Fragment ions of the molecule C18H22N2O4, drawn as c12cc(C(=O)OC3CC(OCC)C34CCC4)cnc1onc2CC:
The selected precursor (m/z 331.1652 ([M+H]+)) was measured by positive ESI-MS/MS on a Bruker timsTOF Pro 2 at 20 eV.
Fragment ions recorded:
93.070: 44 "C7H9+" | 111.081: 38 "C7H11O+" | 165.030: 999 "C7H5N2O3+" | 193.062: 444 "C9H9N2O3+" | 303.135: 52 "C16H19N2O4+" | 331.166: 144 "C18H23N2O4+"
